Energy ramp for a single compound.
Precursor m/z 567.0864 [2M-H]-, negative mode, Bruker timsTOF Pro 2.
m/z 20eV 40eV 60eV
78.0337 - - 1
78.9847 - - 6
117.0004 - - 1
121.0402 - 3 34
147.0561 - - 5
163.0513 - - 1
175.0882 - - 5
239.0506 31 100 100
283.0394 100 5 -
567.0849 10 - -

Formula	C11H12N2O5S
Smiles	n1c(C(=O)O)cccc1C(=O)NC1CCS(=O)(=O)C1
